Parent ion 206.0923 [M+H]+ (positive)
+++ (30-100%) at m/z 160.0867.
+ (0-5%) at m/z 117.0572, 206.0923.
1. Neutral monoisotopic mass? 205.0851
2. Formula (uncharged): C10H11N3O2
3. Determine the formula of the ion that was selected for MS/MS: C10H12N3O2+
4. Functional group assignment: carboxylic acid; pyridine; pyrazole
5. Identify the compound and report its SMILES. Cc1cnc2c(c1)c(C)nn2CC(=O)O
6. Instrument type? Orbitrap ID-X
7. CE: NCE 30
